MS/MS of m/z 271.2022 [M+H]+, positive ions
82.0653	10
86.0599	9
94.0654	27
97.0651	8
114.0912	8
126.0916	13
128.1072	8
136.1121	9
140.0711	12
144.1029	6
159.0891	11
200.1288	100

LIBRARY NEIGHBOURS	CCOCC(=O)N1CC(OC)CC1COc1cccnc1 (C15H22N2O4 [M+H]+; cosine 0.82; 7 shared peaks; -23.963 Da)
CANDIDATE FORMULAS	C14H26N2O3 (+2.1 ppm), C12H23FN6 (-7.0 ppm), C7H23FN8O2 (+7.9 ppm), C14H26F4 (-7.9 ppm)
FORMULA	C14H26N2O3
FRAGMENTS	200.1288 C10H18NO3+, 159.0891 C7H13NO3+, 140.0711 C7H10NO2+, 126.0916 C7H12NO+, 94.0654 C6H8N+
NEUTRAL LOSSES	C4H9N (pyrrolidine) to 200.1288
SMILES	CCOCC(=O)N1CC(OC)CC1CN1CCCC1
NAME	2-ethoxy-1-[(2S,4S)-4-methoxy-2-[(pyrrolidin-1-yl)methyl]pyrrolidin-1-yl]ethan-1-one
INSTRUMENT	Bruker timsTOF Pro 2
COLLISION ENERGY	40 eV
CCS	163.7
